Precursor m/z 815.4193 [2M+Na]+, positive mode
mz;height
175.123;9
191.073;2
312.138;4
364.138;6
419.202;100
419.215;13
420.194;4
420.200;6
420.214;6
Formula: C22H28N4O3
Fragments: 175.123 C11H15N2+
Rdbe: 11
Groups: tertiary amine; urea; benzene ring; pyridine; piperidine
Smiles: CN(CC1COc2ccccc2O1)C(=O)NC1CCN(Cc2ccncc2)CC1
Instrument: Bruker timsTOF Pro 2
Collision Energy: 60 eV
Ccs: 279.4
